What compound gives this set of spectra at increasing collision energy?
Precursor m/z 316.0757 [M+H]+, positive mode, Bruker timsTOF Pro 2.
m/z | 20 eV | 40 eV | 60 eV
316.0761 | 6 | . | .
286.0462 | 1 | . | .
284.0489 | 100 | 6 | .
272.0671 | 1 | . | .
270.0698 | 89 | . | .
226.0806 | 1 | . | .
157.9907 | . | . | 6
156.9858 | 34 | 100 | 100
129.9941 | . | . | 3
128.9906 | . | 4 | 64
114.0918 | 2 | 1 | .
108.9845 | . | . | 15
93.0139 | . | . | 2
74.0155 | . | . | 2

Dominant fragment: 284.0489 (C13H12ClFNO3+) at low energy, 156.9858 (C7H3ClFO+) at high energy.
Fragments: 284.0489 C13H12ClFNO3+, 270.0698 C13H14ClFNO2+, 156.9858 C7H3ClFO+, 128.9906 C6H3ClF+, 108.9845 C6H2Cl+
Formula: C14H15ClFNO4
Smiles: COCC1(C(=O)O)CCCN1C(=O)c1c(F)cccc1Cl
